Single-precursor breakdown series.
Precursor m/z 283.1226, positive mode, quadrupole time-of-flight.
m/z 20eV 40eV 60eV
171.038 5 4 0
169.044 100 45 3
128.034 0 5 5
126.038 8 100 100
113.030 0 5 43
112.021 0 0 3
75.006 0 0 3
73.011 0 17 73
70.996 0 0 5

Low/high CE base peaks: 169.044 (C7H9N2OS+) / 126.038 (C6H8NS+).
{"adduct": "[M+H]+", "fragments": "169.044 C7H9N2OS+, 126.038 C6H8NS+, 113.030 C5H7NS+", "formula": "C12H18N4O2S", "smiles": "CCN1CN(C(=O)NCCc2ncc(C)s2)CC1=O"}
